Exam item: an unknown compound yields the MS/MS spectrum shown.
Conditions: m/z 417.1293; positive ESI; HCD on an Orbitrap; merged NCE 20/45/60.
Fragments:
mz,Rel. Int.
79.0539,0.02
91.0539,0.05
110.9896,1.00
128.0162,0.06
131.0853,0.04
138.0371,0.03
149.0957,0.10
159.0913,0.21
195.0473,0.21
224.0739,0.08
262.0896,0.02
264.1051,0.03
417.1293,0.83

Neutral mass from [M+H]+: 417.1293 - 1.0073 = 416.1220 Da.
Within 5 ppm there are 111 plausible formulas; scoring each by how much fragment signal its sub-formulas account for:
C16H25ClN6OS2 +0.1 ppm, 100%
C15H25N6O2PS2 +0.5 ppm, 100%
C13H20N8O6S -1.5 ppm, 100%
C21H24N2O3S2 -1.9 ppm, 100%
Fragment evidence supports C21H24N2O3S2 and C13H20N8O6S equally; accepted formula C21H24N2O3S2 at -1.9 ppm with RDBE 11.
Annotated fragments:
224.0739 C11H14NO2S+, loss of C10H11NOS
195.0473 C10H11O2S+, loss of C11H14N2OS
128.0162 C5H6NOS+, loss of C16H19NO2S
110.9896 C5H3OS+, loss of C16H22N2O2S
91.0539 C7H7+, loss of C14H18N2O3S2; benzyl/tropylium
Likely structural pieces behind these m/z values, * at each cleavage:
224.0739 *CN(*)S(=O)(=O)c1ccc2c(c1)CCCC2
195.0473 *S(=O)(=O)c1ccc2c(c1)CCCC2
128.0162 *NC(=O)c1cccs1
110.9896 *C(=O)c1cccs1
Solution: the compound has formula C21H24N2O3S2 and SMILES O=C(NC1CC2CC1CN2S(=O)(=O)c1ccc2c(c1)CCCC2)c1cccs1.
